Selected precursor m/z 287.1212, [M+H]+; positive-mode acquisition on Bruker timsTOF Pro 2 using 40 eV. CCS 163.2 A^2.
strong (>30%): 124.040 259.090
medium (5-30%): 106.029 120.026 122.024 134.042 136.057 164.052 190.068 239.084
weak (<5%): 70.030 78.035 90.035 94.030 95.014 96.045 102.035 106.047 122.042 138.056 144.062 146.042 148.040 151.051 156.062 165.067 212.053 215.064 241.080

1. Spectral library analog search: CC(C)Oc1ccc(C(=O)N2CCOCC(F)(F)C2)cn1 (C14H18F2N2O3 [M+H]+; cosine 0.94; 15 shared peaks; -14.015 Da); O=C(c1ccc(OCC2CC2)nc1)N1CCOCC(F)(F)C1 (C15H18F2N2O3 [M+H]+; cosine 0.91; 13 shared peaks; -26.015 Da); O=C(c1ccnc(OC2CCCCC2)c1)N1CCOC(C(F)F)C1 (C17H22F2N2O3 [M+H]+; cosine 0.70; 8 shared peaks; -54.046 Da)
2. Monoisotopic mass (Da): 286.1129
3. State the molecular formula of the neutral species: C13H16F2N2O3
4. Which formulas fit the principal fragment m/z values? 259.090 C11H13F2N2O3+; 164.052 C6H8F2NO2+; 120.026 C4H4F2NO+
5. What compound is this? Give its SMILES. CCOc1ccc(C(=O)N2CCOCC(F)(F)C2)cn1
